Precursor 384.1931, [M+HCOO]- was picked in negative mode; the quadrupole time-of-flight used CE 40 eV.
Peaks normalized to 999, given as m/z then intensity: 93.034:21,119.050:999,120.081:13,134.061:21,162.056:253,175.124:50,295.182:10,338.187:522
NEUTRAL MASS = 339.1947
PRECURSOR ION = C21H26N3O4-
FRAGMENTS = 338.187 C20H24N3O2-, 175.124 C11H15N2-, 162.056 C9H8NO2-, 119.050 C8H7O-
NEUTRAL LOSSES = CH2O2 (formic acid from the adduct) to 338.187
FORMULA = C20H25N3O2
RDBE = 10
GROUPS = phenol, aniline nitrogen, urea, benzene ring, piperazine
SMILES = O=C(NC(C)c1cccc(O)c1)N1CCN(c2cccc(C)c2)CC1
